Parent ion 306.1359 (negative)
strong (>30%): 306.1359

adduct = [M-H]-
formula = C17H17N5O
instrument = Orbitrap ID-X
collision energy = 20% (normalized)
